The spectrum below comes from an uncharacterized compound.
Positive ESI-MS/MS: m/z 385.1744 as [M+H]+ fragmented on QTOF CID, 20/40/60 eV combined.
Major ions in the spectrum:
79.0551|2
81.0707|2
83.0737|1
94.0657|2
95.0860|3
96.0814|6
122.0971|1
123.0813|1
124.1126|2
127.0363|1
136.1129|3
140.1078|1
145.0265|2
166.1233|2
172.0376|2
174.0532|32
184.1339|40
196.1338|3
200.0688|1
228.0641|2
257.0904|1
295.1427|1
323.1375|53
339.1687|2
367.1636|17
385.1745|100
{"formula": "C19H23F3N2O3", "smiles": "O=C1C(N2CCCC(CCC(=O)O)C2)CCN1c1ccc(C(F)(F)F)cc1"}
